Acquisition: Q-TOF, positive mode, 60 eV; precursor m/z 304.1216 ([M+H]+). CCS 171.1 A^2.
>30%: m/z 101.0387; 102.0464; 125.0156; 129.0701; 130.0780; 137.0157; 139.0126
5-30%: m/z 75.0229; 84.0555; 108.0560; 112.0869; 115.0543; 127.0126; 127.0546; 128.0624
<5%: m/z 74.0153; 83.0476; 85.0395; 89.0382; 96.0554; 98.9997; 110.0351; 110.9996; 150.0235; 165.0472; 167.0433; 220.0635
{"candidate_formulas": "C8H20Cl2FN7 (+0.6 ppm), C16H18ClN3O (+1.6 ppm), C9H21NO10 (-7.3 ppm), C13H18FNO6 (+8.3 ppm); 39 CHNOPSFCl formulas within 10 ppm", "formula": "C16H18ClN3O", "fragments": "137.0157 C8H6Cl+, 130.0780 C10H10+, 125.0156 C7H6Cl+, 102.0464 C8H6+, 101.0387 C8H5+", "diagnostic_ions": "125.0156 = chlorobenzyl", "smiles": "C1CCC1(C(=O)Nc1ccnn1CC)c1ccc(Cl)cc1"}
